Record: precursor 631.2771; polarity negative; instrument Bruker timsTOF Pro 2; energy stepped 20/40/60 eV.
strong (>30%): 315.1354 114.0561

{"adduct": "[2M-H]-", "neutral_mass": "316.1423", "precursor_ion": "C34H39N4O8-", "formula": "C17H20N2O4", "groups": "carboxylic acid, amide, lactam, benzene ring, pyrrolidine", "smiles": "O=C(Cc1ccc(N2CCCC2=O)cc1)N1CCCC1C(=O)O"}
